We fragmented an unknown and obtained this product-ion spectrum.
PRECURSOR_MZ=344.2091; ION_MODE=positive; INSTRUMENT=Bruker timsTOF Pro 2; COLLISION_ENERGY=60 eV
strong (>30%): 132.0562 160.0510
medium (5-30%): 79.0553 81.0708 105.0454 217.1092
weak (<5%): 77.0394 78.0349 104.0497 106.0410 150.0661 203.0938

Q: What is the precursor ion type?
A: [M+H]+
Q: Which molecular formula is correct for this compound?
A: C18H25N5O2
Q: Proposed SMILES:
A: Cc1[nH]nc2ncc(C(=O)N3CCN(C)C4(CCOCC4)CC3)cc12
